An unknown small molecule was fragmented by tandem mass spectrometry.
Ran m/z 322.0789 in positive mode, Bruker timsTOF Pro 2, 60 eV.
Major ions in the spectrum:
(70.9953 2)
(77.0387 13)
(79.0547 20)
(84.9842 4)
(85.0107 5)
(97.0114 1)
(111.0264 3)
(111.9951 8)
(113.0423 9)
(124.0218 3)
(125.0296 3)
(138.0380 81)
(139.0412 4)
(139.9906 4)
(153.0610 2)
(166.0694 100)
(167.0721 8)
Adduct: [M+H]+
Neutral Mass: 321.0703
Precursor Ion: C15H17ClN3OS+
Fragments: 166.0694 C9H12NS+, 138.0380 C7H8NS+, 125.0296 C6H7NS+, 111.9951 C5H3ClN+
Formula: C15H16ClN3OS
Rdbe: 9
Groups: amide; pyridine; thiazole; aryl chloride
Smiles: c1cc(C(=O)NCCc2nc3c(s2)CCCC3)c(Cl)cn1
